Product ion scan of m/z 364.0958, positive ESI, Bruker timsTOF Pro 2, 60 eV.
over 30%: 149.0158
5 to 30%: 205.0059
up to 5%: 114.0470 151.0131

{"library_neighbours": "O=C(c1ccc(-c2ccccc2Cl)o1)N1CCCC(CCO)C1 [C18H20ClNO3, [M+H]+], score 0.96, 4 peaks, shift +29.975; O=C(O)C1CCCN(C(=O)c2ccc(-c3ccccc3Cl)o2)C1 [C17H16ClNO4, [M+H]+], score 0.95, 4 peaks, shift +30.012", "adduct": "[M+H]+", "formula": "C18H18ClNO5", "name": "2-{1-[5-(2-chlorophenyl)furan-2-yl]-N-(oxan-4-yl)formamido}acetic acid", "smiles": "C(=O)(c1ccc(-c2ccccc2Cl)o1)N(CC(=O)O)C1CCOCC1"}
